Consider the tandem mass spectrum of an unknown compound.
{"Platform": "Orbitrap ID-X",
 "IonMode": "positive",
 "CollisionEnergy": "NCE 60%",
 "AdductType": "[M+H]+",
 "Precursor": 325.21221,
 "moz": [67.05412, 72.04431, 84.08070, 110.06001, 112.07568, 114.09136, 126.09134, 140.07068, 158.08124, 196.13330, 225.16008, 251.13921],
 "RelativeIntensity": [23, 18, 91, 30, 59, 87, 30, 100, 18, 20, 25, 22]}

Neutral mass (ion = [M+H]+): 325.21221 - 1.0073 = 324.2049 Da.
Considering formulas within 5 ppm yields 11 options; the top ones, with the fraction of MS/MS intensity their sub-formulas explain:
C17H28N2O4 +0.1 ppm, 100%
C10H28N8O2S -2.0 ppm, 68%
C11H29N6O3P +3.3 ppm, 71%
C10H25FN8O3 +4.8 ppm, 75%
Formula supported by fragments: C17H28N2O4, +0.1 ppm, RDBE 5.
Fragment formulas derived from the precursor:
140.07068 C7H10NO2+, loss of C10H19NO2
114.09136 C6H12NO+, loss of C11H17NO3
112.07568 C6H10NO+, loss of C11H19NO3
110.06001 C6H8NO+, loss of C11H21NO3
84.08070 C5H10N+, loss of C12H19NO4; tetrahydropyridinium (piperidine type)
The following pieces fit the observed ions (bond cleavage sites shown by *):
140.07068 *C(=O)N1CC2COCC2C1
114.09136 *N1CC2COCC2C1
112.07568 *N1CC2COCC2C1
110.06001 *N1CC2COCC2C1
Structure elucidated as N1(C(=O)OC(C)(C)C)CCCC(C(=O)N2CC3COCC3C2)C1; its formula is C17H28N2O4.
